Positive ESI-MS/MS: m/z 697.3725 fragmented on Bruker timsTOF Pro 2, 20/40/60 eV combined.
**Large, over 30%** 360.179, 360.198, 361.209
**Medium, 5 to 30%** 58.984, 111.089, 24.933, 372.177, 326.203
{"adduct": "[2M+Na]+", "formula": "C19H23N5O", "precursor_ion": "C38H46N10NaO2+", "fragments": "360.179 C19H23N5NaO+", "name": "4-(1H-1,3-benzodiazol-2-yl)-1-{2-[(1H-pyrazol-1-yl)methyl]pyrrolidin-1-yl}butan-1-one", "smiles": "c1ccc2nc(CCCC(=O)N3CCCC3Cn3cccn3)[nH]c2c1"}
